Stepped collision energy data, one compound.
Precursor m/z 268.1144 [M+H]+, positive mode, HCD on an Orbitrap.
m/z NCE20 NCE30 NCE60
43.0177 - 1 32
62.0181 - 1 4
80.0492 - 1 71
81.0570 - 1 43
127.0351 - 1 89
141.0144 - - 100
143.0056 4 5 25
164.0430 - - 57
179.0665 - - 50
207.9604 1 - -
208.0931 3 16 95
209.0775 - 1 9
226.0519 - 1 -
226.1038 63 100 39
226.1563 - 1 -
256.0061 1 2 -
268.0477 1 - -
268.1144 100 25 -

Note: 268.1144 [C14H16F2NO2+] is the top peak at low CE, replaced by 141.0144 [C7H3F2O+] once the energy is high.
Main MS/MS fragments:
226.1038 C12H14F2NO+, 208.0931 C12H12F2N+, 179.0665 C11H9F2+, 164.0430 C10H6F2+, 141.0144 C7H3F2O+, 127.0351 C7H5F2+, 81.0570 C5H7N+, 80.0492 C5H6N+
Molecular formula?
C14H15F2NO2
Structure, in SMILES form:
CC(=O)N1CCC(C(=O)c2ccc(F)cc2F)CC1
